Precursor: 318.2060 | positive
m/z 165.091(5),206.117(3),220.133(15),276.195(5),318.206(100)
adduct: [M+H]+
candidate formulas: C19H27NO3 (-1.2 ppm), C14H28ClN5O (+1.5 ppm), C12H27N7OS (-3.3 ppm), C12H24FN7O2 (+3.7 ppm), C16H28FNO4 (-4.8 ppm); 9 CHNOPSFCl formulas within 5 ppm
formula: C19H27NO3
rdbe: 7
name: Tetrabenazine
smiles: c12cc(OC)c(OC)cc1CCN1CC(CC(C)C)C(=O)CC21
instrument: Orbitrap ID-X
collision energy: NCE 20
